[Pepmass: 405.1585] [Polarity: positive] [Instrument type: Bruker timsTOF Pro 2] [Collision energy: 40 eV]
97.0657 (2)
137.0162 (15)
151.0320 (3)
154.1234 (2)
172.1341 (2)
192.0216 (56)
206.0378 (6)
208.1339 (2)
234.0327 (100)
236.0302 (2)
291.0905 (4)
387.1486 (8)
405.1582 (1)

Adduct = [M+H]+
Formula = C21H25ClN2O4
Smiles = CC1CN(C(=O)CCc2ncc(-c3ccccc3Cl)o2)CC2(CCOCC2)O1
